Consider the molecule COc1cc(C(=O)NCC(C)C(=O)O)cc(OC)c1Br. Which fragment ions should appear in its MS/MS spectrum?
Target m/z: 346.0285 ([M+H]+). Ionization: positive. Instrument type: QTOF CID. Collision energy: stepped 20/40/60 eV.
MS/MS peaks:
77.039=6 [C6H5+]  78.046=10  79.054=6  108.058=20 [C7H8O+]  154.950=20 [C6H4Br+]  156.929=6  169.936=7 [C6H3BrO+]  186.922=11  186.976=9 [C7H8BrO+]  199.947=18 [C7H5BrO2+]  214.971=16 [C8H8BrO2+]  242.965=100 [C9H8BrO3+]  328.019=13 [C13H15BrNO4+]
CCS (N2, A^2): 173.8
